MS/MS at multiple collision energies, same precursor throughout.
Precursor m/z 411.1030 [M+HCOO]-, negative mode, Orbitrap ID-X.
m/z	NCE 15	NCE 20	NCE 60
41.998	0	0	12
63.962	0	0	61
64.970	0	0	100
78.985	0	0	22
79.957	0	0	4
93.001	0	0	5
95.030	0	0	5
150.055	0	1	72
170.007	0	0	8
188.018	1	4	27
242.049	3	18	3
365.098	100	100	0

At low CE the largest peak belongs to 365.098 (C17H18FN2O4S-); by high CE, 64.970 (HO2S-) is largest.
What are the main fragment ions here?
365.098 C17H18FN2O4S-; 242.049 C10H12NO4S-; 78.985 CH3O2S-; 64.970 HO2S-; 63.962 O2S-; 41.998 CNO-
Anyone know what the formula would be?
C17H19FN2O4S
Give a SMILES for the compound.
COc1cccc(C(=O)NCCS(=O)(=O)NCc2ccc(F)cc2)c1
